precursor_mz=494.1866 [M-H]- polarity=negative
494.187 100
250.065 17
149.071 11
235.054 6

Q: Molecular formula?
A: C25H29N5O4S
Q: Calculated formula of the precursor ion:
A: C25H28N5O4S-
Q: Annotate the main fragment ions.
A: 250.065 C11H12N3O2S-; 235.054 C11H11N2O2S-
Q: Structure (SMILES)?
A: c1(-n2nc(C)c(S(=O)(=O)N3CCC(C(=O)Nc4ccc(NC(C)=O)cc4)CC3)c2C)ccccc1
Q: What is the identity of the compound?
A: 1-[(3,5-DIMETHYL-1-PHENYL-1H-PYRAZOL-4-YL)SULFONYL]-N-(4-ACETAMIDOPHENYL)PIPERIDINE-4-CARBOXAMIDE
Q: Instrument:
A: Orbitrap ID-X
Q: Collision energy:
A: NCE 20
